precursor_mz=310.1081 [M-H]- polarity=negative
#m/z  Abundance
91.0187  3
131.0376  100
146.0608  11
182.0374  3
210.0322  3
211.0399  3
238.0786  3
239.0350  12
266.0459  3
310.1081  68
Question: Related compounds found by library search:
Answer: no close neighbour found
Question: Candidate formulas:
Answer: C18H17NO4 (-1.2 ppm), C10H19ClFN5O3 (-2.2 ppm), C19H18FNS (+3.1 ppm), C11H14FN7O3 (+3.7 ppm), C9H16F3N7S (+4.4 ppm); 23 CHNOPSFCl formulas within 5 ppm
Question: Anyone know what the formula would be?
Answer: C18H17NO4
Question: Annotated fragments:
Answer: 146.0608 C9H8NO-, 131.0376 C8H5NO-
Question: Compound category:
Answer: Benzenoids / Phenol ethers
Question: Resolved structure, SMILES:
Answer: CCOc1ccc(-c2oncc2-c2ccc(OC)cc2)c(O)c1
Question: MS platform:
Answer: Orbitrap ID-X, MSn scans merged into one pseudo-MS2
Question: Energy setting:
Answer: NCE 20/30/40/60 merged
